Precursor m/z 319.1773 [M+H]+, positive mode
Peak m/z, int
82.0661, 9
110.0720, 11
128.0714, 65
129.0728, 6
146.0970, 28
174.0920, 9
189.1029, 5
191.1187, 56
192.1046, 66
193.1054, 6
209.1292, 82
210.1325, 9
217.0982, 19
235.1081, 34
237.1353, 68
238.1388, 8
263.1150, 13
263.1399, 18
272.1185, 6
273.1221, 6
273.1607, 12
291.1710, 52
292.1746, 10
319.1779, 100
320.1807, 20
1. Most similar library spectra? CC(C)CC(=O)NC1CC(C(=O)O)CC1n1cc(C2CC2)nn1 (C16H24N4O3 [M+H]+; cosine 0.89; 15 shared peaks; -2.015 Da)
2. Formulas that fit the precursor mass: C14H27N2O4P (-2.6 ppm), C16H22N4O3 (+2.6 ppm), C11H23ClN8O (+5.3 ppm), C11H20F2N8O (-8.8 ppm); 23 CHNOPSFCl formulas within 10 ppm
3. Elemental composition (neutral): C16H22N4O3
4. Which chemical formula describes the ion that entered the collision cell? C16H23N4O3+
5. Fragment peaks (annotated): 263.1150 C12H15N4O3+; 237.1353 C11H17N4O2+; 192.1046 C11H14NO2+; 146.0970 C10H12N+; 128.0714 C6H10NO2+
6. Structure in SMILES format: O=C(CC1CC1)NC1CC(C(=O)O)CC1n1cc(C2CC2)nn1
7. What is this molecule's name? (3S,4R)-3-(4-cyclopropyl-1H-1,2,3-triazol-1-yl)-4-(2-cyclopropylacetamido)cyclopentane-1-carboxylic acid
8. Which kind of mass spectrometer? Bruker timsTOF Pro 2
9. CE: 20 eV
10. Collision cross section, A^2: 172.0
